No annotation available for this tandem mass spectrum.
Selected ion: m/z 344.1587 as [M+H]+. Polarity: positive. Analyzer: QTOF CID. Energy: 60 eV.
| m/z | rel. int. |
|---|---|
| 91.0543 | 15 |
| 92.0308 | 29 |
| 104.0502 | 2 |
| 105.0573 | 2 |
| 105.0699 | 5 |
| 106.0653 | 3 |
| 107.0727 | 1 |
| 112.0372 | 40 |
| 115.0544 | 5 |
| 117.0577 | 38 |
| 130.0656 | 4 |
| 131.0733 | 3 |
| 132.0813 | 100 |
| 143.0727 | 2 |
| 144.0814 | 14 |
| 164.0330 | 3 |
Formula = C16H20F3N3O2
Smiles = CN(C)C(=O)Cc1ccccc1NC1CCN(CC(F)(F)F)C1=O
